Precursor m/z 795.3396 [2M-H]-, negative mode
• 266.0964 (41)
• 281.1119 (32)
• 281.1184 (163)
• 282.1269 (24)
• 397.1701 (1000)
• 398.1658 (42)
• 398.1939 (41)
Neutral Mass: 398.1743
Formula: C24H22N4O2
Smiles: CN1CCc2nc(C=Cc3cccc(OCc4cccc(C#N)c4)c3)[nH]c(=O)c2C1
Instrument: Bruker timsTOF Pro 2
Collision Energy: stepped 20/40/60 eV
Ccs: 292.4
